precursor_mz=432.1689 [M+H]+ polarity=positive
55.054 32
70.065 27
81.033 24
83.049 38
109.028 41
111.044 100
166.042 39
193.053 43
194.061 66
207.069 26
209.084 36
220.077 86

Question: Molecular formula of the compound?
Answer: C22H26ClN3O4
Question: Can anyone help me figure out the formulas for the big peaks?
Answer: 193.053 C10H10ClN2+; 166.042 C9H9ClN+; 111.044 C6H7O2+; 109.028 C6H5O2+; 83.049 C5H7O+
Question: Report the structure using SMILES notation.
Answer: O=c1cc(CN2CCN(c3cccc(Cl)c3)CC2)occ1OCC(=O)N1CCCC1
Question: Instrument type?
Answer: Orbitrap ID-X
Question: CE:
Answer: NCE 60%
